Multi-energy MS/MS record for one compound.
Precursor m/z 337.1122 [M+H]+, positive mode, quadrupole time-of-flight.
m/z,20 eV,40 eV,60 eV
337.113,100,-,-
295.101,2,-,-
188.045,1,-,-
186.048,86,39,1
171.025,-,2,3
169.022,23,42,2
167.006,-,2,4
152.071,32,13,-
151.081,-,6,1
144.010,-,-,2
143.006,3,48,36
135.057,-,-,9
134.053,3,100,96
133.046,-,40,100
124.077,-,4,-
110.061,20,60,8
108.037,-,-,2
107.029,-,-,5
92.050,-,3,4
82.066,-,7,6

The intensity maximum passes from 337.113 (C17H19ClFN2O2+) at low energy to 133.046 (C9H6F+) at high energy.
1. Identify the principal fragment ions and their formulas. 186.048 C9H10ClFN+; 169.022 C9H7ClF+; 152.071 C8H10NO2+; 143.006 C7H5ClF+; 134.053 C9H7F+; 133.046 C9H6F+; 110.061 C6H8NO+
2. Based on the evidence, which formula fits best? C17H18ClFN2O2
3. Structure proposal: Cc1noc(C)c1CCC(=O)NC1CC1c1ccc(Cl)c(F)c1
4. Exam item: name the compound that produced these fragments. N-[(1R,2S)-2-(4-chloro-3-fluorophenyl)cyclopropyl]-3-(3,5-dimethyl-1,2-oxazol-4-yl)propanamide
